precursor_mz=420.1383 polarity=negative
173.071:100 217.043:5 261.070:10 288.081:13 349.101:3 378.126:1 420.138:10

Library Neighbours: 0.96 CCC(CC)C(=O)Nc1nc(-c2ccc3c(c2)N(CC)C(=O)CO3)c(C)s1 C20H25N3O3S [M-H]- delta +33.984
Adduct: [M-H]-
Candidate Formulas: C22H25ClFNO4 (-0.1 ppm), C23H23N3O3S (-1.0 ppm), C20H25Cl2N5O (+4.7 ppm); 86 CHNOPSFCl formulas within 5 ppm
Formula: C23H23N3O3S
Fragments: 349.101 C20H17N2O2S-; 288.081 C14H14N3O2S-; 261.070 C13H13N2O2S-; 217.043 C11H9N2OS-
Smiles: CCN1C(=O)COc2ccc(-c3nc(NC(=O)CCc4ccccc4)sc3C)cc21
Instrument: Orbitrap ID-X
Collision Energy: 45% (normalized)
